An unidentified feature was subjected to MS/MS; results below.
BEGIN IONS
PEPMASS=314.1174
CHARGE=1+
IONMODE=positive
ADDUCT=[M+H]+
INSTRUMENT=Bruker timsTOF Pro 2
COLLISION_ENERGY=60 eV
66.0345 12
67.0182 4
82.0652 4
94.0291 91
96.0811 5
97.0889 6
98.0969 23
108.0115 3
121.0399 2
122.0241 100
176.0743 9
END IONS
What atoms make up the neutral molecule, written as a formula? C13H19N3O4S
Which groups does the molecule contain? amide; phenol; sulfonamide; pyridine; piperidine
Enter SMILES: CS(=O)(=O)N1CCC(CNC(=O)c2cccnc2O)CC1
